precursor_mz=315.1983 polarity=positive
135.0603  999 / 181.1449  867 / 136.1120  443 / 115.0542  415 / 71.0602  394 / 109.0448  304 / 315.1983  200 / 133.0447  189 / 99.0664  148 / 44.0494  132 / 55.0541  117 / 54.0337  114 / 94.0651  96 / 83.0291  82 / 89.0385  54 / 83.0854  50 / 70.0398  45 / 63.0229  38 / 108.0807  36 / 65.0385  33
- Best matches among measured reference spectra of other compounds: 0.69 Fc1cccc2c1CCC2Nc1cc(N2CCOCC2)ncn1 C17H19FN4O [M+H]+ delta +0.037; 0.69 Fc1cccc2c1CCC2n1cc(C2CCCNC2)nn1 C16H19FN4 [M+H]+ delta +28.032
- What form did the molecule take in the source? [M+H]+
- So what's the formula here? C18H23FN4
- What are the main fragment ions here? 181.1449 C9H17N4+; 135.0603 C9H8F+; 115.0542 C9H7+
- Molecular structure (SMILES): Fc1cccc2c1CCC2n1cc(CNC2CCCCC2)nn1
- Which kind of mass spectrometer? Orbitrap ID-X, MSn scans merged into one pseudo-MS2
- CE: NCE 20/30/40/60 merged
